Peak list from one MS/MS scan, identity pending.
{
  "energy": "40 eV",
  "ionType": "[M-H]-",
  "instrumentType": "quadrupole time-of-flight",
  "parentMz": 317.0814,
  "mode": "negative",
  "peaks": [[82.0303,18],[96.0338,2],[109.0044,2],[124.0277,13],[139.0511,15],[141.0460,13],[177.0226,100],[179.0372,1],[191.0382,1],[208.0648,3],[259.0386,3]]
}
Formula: C15H15ClN4O2
Rdbe: 10
Groups: amide, benzene ring, imidazole, aryl chloride
Smiles: Cc1nc(C(=O)N(C)C(C)c2nc3cc(Cl)ccc3[nH]2)co1
